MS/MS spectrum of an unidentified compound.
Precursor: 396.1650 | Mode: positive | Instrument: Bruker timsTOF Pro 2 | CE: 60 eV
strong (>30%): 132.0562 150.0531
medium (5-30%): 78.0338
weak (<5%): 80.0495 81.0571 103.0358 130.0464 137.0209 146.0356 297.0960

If [M+H]+ is correct, the neutral compound is 396.1650 - 1.0073 = 395.1577 Da.
Accurate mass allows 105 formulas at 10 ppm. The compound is C18H20F3N5O2 (+2.1 ppm, 10 rings plus double bonds).
Fragment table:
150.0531 C6H7F3N+, loss of C12H14N4O2
132.0562 C7H6N3+, loss of C11H15F3N2O2
78.0338 C5H4N+, loss of C13H17F3N4O2
The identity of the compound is CN(C(=O)CN1CCC(c2nc(-c3ccncc3)no2)(C(F)(F)F)C1)C1CC1, formula C18H20F3N5O2.
